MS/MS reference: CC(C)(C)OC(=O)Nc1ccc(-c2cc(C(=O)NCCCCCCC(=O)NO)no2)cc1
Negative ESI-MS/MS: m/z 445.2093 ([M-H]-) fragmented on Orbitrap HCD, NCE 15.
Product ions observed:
159.057 4
185.035 100
259.108 68
327.146 2
371.134 92
445.207 8
